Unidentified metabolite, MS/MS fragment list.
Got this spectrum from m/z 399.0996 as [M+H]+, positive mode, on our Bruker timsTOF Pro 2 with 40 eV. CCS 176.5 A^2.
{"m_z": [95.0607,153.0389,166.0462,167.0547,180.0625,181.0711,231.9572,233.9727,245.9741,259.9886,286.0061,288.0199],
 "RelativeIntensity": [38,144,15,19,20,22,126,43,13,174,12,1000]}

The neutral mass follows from [M+H]+ as 399.0996 - 1.0073 = 398.0923 Da.
The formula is C17H21BrF2N4 (+1.4 ppm, RDBE 8).
Can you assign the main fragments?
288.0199 C12H13BrF2N+, loss of C5H9N3
259.9886 C10H9BrF2N+, loss of C7H13N3
233.9727 C8H7BrF2N+, loss of C9H15N3
231.9572 C8H5BrF2N+, loss of C9H17N3
95.0607 C5H7N2+, loss of C12H15BrF2N2
Candidate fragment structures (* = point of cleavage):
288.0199 *Cc1c(Br)cc(F)c(F)c1N1CCCCC1
233.9727 *CNCc1c(Br)cc(F)c(F)c1*
231.9572 *CNCc1c(Br)cc(F)c(F)c1*
95.0607 *Cc1ccnn1C
In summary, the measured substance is Cn1nccc1CNCc1c(Br)cc(F)c(F)c1N1CCCCC1, of composition C17H21BrF2N4.
